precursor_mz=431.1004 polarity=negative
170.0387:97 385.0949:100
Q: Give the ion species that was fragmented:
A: [M+HCOO]-
Q: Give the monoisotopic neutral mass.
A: 386.1024
Q: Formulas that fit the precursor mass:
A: C16H17F3N4O2S (-0.6 ppm), C16H23ClF3O3P (-0.9 ppm), C11H20F5N2O5P (-2.1 ppm), C17H19FO9 (+2.3 ppm); 83 CHNOPSFCl formulas within 5 ppm
Q: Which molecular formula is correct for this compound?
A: C16H17F3N4O2S
Q: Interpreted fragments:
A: 385.0949 C16H16F3N4O2S-
Q: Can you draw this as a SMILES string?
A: c1ccc(C(C)NC(=O)Nc2nnc(C3CCCO3)s2)cc1C(F)(F)F
Q: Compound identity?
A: 3-[5-(oxolan-2-yl)-1,3,4-thiadiazol-2-yl]-1-{1-[3-(trifluoromethyl)phenyl]ethyl}urea
Q: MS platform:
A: Orbitrap ID-X
Q: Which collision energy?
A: NCE 20%
